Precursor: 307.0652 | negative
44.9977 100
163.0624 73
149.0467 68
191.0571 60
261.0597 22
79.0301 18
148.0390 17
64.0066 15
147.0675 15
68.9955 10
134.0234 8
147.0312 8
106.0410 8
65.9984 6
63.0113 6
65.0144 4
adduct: [M+HCOO]-
candidate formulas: C7H14N6OS2 (-0.2 ppm), C6H16ClFN4O2S (+1.3 ppm), C11H15FO4S (-1.9 ppm), C8H13F3O6 (+2.2 ppm), C9H9F3N4O2 (-2.9 ppm); 11 CHNOPSFCl formulas within 5 ppm
formula: C9H9F3N4O2
precursor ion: C10H10F3N4O4-
fragments: 261.0597 C9H8F3N4O2-, 191.0571 C8H7N4O2-, 163.0624 C7H7N4O-, 149.0467 C6H5N4O-, 148.0390 C6H4N4O-, 147.0675 C7H7N4-, 134.0234 C5H2N4O-, 68.9955 CF3-
rdbe: 6
smiles: Cn1ncc2c(=O)n(CC(O)C(F)(F)F)cnc21
instrument: Orbitrap ID-X, MSn scans merged into one pseudo-MS2
collision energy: merged NCE 15/20/40/60
